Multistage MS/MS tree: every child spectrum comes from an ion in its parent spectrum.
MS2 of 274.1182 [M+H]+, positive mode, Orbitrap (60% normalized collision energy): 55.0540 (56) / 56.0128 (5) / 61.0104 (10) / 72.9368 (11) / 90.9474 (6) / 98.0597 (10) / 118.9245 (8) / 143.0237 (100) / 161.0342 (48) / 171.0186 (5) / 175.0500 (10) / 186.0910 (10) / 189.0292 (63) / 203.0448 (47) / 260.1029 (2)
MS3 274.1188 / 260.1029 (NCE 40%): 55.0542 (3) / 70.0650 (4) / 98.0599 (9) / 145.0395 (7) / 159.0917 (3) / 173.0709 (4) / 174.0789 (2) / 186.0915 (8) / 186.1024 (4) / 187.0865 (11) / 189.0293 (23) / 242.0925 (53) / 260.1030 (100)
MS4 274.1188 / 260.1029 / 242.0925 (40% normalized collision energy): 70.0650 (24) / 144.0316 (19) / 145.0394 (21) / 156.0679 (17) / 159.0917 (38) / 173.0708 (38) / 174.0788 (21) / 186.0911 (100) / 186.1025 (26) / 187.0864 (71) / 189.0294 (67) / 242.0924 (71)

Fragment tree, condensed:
C14H16N3O3+, minus CH2 gives C13H14N3O3+, minus H2O gives C13H12N3O2+
formula	C14H15N3O3
smiles	COC(=O)c1n[nH]c2ccc(C(=O)N3CCCC3)cc12
